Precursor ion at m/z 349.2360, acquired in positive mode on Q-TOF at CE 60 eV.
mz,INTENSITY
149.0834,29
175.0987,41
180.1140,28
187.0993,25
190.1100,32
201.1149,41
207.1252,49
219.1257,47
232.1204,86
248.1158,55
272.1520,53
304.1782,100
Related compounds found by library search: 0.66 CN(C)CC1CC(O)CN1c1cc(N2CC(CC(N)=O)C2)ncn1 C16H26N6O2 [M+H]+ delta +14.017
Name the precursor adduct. [M+H]+
Chemical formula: C17H28N6O2
Any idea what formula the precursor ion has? C17H29N6O2+
Determine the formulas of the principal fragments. 304.1782 C15H22N5O2+; 248.1158 C11H14N5O2+; 232.1204 C11H14N5O+
SMILES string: N1(c2cc(N3CC(OC)CC3CN(C)C)ncn2)CCNC(=O)CC1
